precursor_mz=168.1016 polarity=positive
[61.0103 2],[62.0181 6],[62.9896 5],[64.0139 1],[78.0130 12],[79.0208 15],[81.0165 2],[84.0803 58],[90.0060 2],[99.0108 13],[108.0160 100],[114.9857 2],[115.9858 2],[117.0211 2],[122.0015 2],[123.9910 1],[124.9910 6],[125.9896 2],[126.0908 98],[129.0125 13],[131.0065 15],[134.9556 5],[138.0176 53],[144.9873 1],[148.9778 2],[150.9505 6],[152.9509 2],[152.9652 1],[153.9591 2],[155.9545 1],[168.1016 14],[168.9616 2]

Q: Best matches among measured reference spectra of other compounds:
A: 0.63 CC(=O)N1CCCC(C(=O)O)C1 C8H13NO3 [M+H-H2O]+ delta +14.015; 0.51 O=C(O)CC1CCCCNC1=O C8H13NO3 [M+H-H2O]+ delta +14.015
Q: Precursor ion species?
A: [M+H-H2O]+
Q: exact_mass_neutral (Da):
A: 185.1052
Q: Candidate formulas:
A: C9H15NO3 (-1.6 ppm)
Q: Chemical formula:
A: C9H15NO3
Q: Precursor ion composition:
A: C9H14NO2+
Q: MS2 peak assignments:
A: 126.0908 C7H12NO+; 84.0803 C5H10N+
Q: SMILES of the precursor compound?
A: CC(=O)N1CCCCC1CC(=O)O
Q: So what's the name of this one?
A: 1-Acetyl-2-piperidineacetic Acid
Q: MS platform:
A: Orbitrap ID-X
Q: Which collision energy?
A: NCE 20%
